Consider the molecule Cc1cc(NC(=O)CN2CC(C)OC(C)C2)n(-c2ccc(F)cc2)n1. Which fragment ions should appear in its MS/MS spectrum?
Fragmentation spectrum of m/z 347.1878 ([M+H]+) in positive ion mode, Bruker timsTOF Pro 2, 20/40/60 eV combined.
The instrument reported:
70.0660 (2), 84.0814 (2), 110.0970 (8), 128.1077 (100), 347.1885 (52)
CCS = 180.5
